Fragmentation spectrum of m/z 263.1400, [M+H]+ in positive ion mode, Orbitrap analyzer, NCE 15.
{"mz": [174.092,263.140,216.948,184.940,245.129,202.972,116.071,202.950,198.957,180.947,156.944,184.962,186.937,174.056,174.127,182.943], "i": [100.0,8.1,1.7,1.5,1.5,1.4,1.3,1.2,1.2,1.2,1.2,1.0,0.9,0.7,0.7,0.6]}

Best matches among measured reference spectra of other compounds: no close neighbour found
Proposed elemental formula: C14H18N2O3
Deduce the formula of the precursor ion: C14H19N2O3+
Assigned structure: COCC(=O)NCCc1c(C)[nH]c2ccc(O)cc12
Putative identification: SPR inhibitor 3
